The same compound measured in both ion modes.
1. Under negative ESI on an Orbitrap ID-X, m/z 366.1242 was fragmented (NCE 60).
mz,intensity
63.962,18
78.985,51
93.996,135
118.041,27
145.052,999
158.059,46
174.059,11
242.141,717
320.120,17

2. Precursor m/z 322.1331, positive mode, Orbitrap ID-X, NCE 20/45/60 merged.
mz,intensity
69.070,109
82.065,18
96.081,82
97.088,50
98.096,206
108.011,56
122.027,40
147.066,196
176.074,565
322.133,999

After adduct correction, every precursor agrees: 321.1260 from 366.1242 as [M+HCOO]-; 321.1258 from 322.1331 as [M+H]+.
- Which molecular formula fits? C14H19N5O2S
- Note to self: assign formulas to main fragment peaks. from the [M+HCOO]- precursor, 242.141 C13H16N5-, 145.052 C7H5N4-, 93.996 CH4NO2S-, 78.985 CH3O2S-
- Structure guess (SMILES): C1CN(S(C)(=O)=O)CCC1CNc1ncnc2cnccc12
